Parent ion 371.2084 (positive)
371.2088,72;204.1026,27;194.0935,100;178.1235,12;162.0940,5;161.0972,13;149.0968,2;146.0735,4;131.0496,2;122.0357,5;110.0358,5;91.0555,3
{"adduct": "[M+H]+", "formula": "C20H26N4O3", "precursor_ion": "C20H27N4O3+", "fragments": "204.1026 C12H14NO2+; 194.0935 C9H12N3O2+; 161.0972 C11H13O+", "smiles": "COc1cccc2c1CCN(C(=O)Nc1ccnn1CC1CCOC1)CC2", "instrument": "Bruker timsTOF Pro 2", "collision_energy": "20/40/60 eV combined", "ccs": "263.5"}
